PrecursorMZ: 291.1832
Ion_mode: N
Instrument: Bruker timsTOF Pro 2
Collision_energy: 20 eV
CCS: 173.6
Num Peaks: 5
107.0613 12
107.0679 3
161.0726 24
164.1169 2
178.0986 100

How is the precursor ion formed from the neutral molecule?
[M-H]-
What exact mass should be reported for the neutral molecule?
292.1899
Which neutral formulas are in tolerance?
C15H24N4O2 (+1.9 ppm), C12H25FN4O3 (-2.0 ppm), C15H32OS2 (+3.5 ppm), C13H29N2O3P (-3.8 ppm), C8H21FN10O (+7.2 ppm); 10 CHNOPSFCl formulas within 10 ppm
Formula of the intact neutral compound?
C15H24N4O2
Annotate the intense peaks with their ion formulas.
178.0986 C9H12N3O-; 161.0726 C9H9N2O-; 107.0613 C6H7N2-
Unsaturation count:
6
Canonical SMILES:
Cc1ccc(NC(=O)CCNC(=O)NC(C)C(C)C)nc1
